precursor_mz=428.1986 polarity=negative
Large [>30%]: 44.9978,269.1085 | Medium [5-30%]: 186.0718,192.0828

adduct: [M+HCOO]-
neutral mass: 383.2009
formula: C22H26FN3O2
fragments: 192.0828 C11H11FNO-, 186.0718 C12H9FN-
class: Organoheterocyclic compounds > Pyridines and derivatives > Phenylpyridines
smiles: Cc1c(F)cc(C(=O)NC2CC2)cc1-c1ccc(C(=O)NCC(C)(C)C)cn1
name: Losmapimod
instrument: Orbitrap ID-X
collision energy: NCE 60
